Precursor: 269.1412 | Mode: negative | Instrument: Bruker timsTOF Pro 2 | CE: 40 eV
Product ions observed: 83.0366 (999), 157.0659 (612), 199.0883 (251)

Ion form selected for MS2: [M-H]-. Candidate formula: C15H18N4O. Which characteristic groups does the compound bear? amide, benzene ring. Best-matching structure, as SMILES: C(C(=O)Nc1nncn1CC)c1ccc2c(c1)CCC2.
